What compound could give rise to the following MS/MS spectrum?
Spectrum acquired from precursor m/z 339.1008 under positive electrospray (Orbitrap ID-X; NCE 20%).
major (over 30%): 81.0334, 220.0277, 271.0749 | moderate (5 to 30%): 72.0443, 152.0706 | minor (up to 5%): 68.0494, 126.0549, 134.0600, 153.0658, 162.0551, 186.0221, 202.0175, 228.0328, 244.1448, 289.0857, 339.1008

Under [M+H]+, neutral M equals 339.1008 - 1.0073 = 338.0935 Da.
49 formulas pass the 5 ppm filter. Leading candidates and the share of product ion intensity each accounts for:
C15H18N2O5S -0.4 ppm, 99%
C17H15N4O2P +0.8 ppm, 99%
C13H12F2N6O3 -1.1 ppm, 99%
While C15H18N2O5S and C17H15N4O2P explain an equal share of the peaks, the assignment goes to C15H18N2O5S (-0.4 ppm, RDBE 8).
Fragment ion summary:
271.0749 C11H15N2O4S+, loss of C4H4O
186.0221 C7H8NO3S+, loss of C8H11NO2
81.0334 C5H5O+, loss of C10H14N2O4S
72.0443 C3H6NO+, loss of C12H13NO4S
68.0494 C4H6N+, loss of C11H13NO5S
Our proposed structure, CN(C)C(=O)c1ccc(S(=O)(=O)N(Cc2ccco2)C2CC2)o1, matches the formula C15H18N2O5S.
